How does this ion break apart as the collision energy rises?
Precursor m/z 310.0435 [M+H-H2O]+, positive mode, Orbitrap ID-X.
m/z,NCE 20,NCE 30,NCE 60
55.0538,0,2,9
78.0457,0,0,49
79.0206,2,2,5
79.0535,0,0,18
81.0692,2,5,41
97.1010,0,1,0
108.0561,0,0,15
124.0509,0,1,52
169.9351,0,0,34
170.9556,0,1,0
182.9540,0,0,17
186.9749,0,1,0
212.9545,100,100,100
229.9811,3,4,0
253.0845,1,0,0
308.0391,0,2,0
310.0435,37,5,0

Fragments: 212.9545 C8H6BrO2+; 169.9351 C6H3BrO+; 124.0509 C7H8O2+; 108.0561 C7H8O+; 81.0692 C6H9+; 79.0535 C6H7+; 78.0457 C6H6+
Formula: C14H18BrNO3
Smiles: COc1ccc(Br)c(C(=O)NCC2(O)CCCC2)c1
